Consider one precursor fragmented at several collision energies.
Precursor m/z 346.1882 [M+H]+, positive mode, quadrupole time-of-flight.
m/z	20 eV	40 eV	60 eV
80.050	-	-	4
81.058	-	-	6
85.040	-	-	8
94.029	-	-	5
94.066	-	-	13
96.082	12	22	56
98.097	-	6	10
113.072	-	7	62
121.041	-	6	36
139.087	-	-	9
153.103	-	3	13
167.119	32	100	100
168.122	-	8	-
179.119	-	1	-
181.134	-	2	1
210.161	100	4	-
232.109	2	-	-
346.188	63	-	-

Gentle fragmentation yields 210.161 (C11H20N3O+) as the main ion, while stronger fragmentation makes 167.119 (C9H15N2O+) the main ion.
Formula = C17H23N5O3
Smiles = c1occc1-c1noc(CN2CCC(N3CCN(CC)C3=O)CC2)n1
